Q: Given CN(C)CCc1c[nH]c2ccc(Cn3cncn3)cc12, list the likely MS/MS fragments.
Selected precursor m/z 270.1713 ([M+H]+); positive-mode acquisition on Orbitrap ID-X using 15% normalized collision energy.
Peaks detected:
[201.139, 1.00](C13H17N2+) [158.097, 0.19](C11H12N+) [58.065, 0.08](C3H8N+) [270.172, 0.05](C15H20N5+).
